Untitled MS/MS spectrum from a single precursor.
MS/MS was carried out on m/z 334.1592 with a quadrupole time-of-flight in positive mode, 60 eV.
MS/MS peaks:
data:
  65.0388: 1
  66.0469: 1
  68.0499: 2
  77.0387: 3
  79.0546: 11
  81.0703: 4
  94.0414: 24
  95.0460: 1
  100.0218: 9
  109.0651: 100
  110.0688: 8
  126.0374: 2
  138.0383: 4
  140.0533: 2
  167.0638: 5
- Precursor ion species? [M+H]+
- Proposed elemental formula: C17H23N3O2S
- Inferred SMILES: c1(CC)ccc(CN2CCC(NC(C)=O)(c3nc(C)cs3)C2)o1
